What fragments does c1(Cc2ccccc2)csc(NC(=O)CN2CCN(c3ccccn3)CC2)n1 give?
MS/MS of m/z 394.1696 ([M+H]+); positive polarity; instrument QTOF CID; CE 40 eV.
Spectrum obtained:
**ABUNDANT [30-100%]** 121.077 [C7H9N2+]	147.092 [C9H11N2+]	176.119 [C10H14N3+]
**LESS ABUNDANT [5-30%]** 82.066 [C5H8N+]	95.061 [C5H7N2+]	119.061 [C7H7N2+]	191.064 [C10H11N2S+]
**LOW ABUNDANCE [0-5%]** 145.077 [C9H9N2+]
Collision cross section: 202.2
